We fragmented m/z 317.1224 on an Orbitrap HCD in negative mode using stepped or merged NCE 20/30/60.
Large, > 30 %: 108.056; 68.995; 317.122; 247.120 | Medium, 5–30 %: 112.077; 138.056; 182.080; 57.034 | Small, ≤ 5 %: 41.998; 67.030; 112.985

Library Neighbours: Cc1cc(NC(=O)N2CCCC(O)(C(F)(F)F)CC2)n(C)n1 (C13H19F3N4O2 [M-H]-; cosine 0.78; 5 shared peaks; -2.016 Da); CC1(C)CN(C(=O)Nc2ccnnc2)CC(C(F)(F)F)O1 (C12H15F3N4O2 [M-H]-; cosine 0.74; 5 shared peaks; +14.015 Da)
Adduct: [M-H]-
Candidate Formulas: C11H14N10O2 (-1.4 ppm), C13H17F3N4O2 (-2.2 ppm), C16H24F2S2 (+2.9 ppm), C8H20F2N6O3S (+3.5 ppm); 21 CHNOPSFCl formulas within 5 ppm
Formula: C13H17F3N4O2
Fragments: 247.120 C12H15N4O2-; 138.056 C7H8NO2-; 112.077 C6H10NO-; 108.056 C5H6N3-; 68.995 CF3-
Diagnostic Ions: 41.998 = cyanate
Smiles: Cc1nccc(NC(=O)N2CCCC(O)(C(F)(F)F)CC2)n1
Name: 4-hydroxy-N-(2-methylpyrimidin-4-yl)-4-(trifluoromethyl)azepane-1-carboxamide
